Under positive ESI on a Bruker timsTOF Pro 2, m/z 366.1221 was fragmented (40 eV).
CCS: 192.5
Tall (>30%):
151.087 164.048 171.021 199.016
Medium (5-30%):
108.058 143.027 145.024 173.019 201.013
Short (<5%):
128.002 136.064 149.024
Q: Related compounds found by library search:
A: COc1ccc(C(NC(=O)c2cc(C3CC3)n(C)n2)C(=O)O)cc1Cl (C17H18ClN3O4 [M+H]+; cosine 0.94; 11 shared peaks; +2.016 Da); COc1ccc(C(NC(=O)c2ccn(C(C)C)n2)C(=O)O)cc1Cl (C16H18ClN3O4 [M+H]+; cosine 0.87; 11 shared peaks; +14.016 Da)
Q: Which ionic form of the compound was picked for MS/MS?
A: [M+H]+
Q: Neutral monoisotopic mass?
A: 365.1142
Q: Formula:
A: C17H20ClN3O4
Q: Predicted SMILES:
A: COc1ccc(C(NC(=O)c2cc(C(C)C)n(C)n2)C(=O)O)cc1Cl
